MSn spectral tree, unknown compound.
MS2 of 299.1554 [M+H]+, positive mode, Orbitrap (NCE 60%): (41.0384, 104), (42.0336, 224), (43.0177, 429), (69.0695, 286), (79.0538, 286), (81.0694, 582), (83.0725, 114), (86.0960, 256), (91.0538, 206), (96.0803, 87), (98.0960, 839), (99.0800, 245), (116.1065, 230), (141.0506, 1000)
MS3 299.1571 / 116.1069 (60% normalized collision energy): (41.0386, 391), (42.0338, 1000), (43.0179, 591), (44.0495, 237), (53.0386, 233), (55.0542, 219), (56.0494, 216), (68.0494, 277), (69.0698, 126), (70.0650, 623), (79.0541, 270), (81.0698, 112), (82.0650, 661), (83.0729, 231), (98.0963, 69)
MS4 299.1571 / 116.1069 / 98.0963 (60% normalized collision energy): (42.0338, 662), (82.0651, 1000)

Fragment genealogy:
C15H21F2N2O2+, minus C9H7F2NO gives C6H14NO+, minus H2O gives C6H12N+
Formula	C15H20F2N2O2
Smiles	C(NC(=O)NC1CCOC1(C)C)c1ccc(C(F)F)cc1
Name	1-{[4-(difluoromethyl)phenyl]methyl}-3-(2,2-dimethyloxolan-3-yl)urea
